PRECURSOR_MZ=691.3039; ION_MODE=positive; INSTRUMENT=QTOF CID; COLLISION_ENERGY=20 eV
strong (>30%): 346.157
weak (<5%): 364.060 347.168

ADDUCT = [2M+H]+
FORMULA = C18H20FN3O3
FRAGMENTS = 346.157 C18H21FN3O3+
RDBE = 10
